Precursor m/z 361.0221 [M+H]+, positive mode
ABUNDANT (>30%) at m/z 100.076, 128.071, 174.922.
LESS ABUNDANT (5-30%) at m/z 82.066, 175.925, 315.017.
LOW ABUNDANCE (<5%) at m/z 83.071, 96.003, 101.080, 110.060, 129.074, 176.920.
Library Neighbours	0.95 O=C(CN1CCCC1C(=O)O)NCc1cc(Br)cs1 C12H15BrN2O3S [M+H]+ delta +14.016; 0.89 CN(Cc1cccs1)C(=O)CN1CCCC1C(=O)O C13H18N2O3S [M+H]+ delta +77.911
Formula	C13H17BrN2O3S
Groups	carboxylic acid; amide; tertiary amine; pyrrolidine; thiophene; aryl bromide
Smiles	CN(Cc1cc(Br)cs1)C(=O)CN1CCCC1C(=O)O
Instrument	Bruker timsTOF Pro 2
Collision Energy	40 eV
Ccs	173.3
